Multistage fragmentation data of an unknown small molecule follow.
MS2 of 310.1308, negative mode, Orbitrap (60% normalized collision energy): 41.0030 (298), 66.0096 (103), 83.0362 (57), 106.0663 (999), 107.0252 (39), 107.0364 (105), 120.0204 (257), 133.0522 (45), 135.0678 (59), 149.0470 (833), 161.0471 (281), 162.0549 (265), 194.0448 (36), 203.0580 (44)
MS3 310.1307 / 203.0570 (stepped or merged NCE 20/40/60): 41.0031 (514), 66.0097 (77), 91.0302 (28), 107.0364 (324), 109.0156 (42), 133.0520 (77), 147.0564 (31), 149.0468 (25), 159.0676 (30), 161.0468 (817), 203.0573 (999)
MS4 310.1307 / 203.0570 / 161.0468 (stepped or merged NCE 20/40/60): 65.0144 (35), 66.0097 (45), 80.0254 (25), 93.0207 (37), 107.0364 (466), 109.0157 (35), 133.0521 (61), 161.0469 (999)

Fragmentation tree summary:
C16H16N5O2-, minus C7H9N gives C9H7N4O2-, minus C2H2O gives C7H5N4O-
Adduct: [M-H]-
Formula: C16H17N5O2
Smiles: c1(C)nc2nc[nH]n2c(=O)c1CCC(=O)Nc1ccc(C)cc1
